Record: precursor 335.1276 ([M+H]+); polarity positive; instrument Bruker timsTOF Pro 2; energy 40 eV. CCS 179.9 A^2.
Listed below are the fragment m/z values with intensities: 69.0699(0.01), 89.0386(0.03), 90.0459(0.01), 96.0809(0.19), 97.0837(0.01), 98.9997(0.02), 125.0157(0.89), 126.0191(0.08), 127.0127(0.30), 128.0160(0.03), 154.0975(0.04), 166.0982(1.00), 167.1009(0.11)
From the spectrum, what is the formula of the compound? C16H19ClN4O2. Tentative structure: O=C(Cn1nc2n(c1=O)CCCCC2)NCc1ccccc1Cl.
